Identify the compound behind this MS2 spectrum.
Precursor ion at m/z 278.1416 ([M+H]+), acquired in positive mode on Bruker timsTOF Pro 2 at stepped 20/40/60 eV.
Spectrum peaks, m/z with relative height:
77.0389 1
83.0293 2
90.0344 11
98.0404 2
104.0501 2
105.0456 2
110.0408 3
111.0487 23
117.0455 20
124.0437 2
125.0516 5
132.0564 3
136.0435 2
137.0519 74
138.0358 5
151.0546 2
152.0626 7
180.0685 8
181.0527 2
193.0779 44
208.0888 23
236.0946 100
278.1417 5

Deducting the [M+H]+ adduct from the precursor gives 278.1416 - 1.0073 = 277.1343 Da.
A 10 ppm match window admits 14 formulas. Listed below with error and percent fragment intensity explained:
C13H16FN5O +1.6 ppm, 60%
C16H15N5 +5.7 ppm, 47%
C8H16F5N5 +6.3 ppm, 37%
C8H19N7O2S +8.0 ppm, 37%
Fragment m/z 111.0487 (C6H6FN+) is derivable from C13H16FN5O only; C16H15N5 lacks the atoms for it.
Note: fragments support C13H16FN5O best. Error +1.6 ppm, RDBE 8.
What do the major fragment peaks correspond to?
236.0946 C10H11FN5O+, loss of propene (C3H6)
180.0685 C7H7FN5+, loss of C6H10O
138.0358 C7H5FNO+, loss of C6H12N4
111.0487 C6H6FN+, loss of C7H11N4O
110.0408 C6H5FN+, loss of C7H12N4O
90.0344 C6H4N+, loss of C7H13FN4O
Fragment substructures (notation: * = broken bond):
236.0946 *n1nnnc1-c1ccc(NC(=O)CC)cc1F
180.0685 *Nc1ccc(-c2nnnn2*)c(F)c1
138.0358 *C(=O)Nc1ccc(*)c(F)c1
111.0487 *Nc1ccc(*)c(F)c1
Verdict: N(C(=O)CC)c1ccc(-c2nnnn2C(C)C)c(F)c1 (formula C13H16FN5O).
